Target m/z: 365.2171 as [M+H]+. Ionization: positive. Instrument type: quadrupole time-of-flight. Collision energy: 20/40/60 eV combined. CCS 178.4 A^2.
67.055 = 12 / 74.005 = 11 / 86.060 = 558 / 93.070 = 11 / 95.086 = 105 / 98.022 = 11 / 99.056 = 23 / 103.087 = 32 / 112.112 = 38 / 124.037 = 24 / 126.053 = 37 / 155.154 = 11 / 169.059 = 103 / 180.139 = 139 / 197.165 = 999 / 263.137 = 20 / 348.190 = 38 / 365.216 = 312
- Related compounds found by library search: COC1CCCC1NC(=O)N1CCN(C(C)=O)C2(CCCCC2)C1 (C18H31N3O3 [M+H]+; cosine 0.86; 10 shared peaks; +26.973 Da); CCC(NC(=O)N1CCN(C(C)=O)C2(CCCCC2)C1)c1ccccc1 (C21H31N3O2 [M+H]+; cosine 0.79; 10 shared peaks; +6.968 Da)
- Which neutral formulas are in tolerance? C16H30F2N4OS (-2.8 ppm), C16H27F3N4O2 (+3.3 ppm), C11H28ClF3N8 (+5.7 ppm), C15H29FN4O5 (-6.5 ppm), C17H33ClN2O4 (-8.4 ppm); 36 CHNOPSFCl formulas within 10 ppm
- Give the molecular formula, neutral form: C16H27F3N4O2
- Main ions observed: 348.190 C16H25F3N3O2+; 197.165 C11H21N2O+; 180.139 C11H18NO+; 169.059 C5H8F3N2O+; 126.053 C4H7F3N+; 112.112 C7H14N+; 95.086 C7H11+; 86.060 C4H8NO+
- Which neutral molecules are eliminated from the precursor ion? H3N (ammonia) to 348.190
- From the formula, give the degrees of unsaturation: 4
- Please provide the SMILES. CC(=O)N1CCN(C(=O)NC(CCN)C(F)(F)F)CC12CCCCC2
